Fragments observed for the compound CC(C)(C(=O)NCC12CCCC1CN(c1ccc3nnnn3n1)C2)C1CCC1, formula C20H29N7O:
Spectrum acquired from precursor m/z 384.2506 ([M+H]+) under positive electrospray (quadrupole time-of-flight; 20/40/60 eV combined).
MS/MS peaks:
over 30%: m/z 328.2393,384.2515
5 to 30%: m/z 97.1021,145.0773,146.0859,175.1238,187.1239,263.2124,300.2085
up to 5%: m/z 110.0972,160.1127,173.1084,174.1156,204.1503,301.2225,356.2452
CCS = 196.4
